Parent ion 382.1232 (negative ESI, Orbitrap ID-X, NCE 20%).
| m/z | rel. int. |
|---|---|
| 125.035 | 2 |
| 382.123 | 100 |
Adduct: [M-H]-
Formula: C20H21N3O3S
Smiles: N(=C1NS(=O)(=O)c2ccccc21)C1CCN(C(=O)c2ccc(C)cc2)CC1
